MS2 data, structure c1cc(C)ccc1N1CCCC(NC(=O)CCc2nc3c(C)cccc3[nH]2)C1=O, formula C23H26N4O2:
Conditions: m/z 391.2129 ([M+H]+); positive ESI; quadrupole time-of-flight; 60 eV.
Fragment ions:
70.0655:2[C4H8N+] 91.0543:3[C7H7+] 106.0653:4[C7H8N+] 118.0651:6[C8H8N+] 145.0765:100[C9H9N2+] 159.0921:24[C10H11N2+] 160.1126:22[C11H14N+] 187.0871:23[C11H11N2O+]
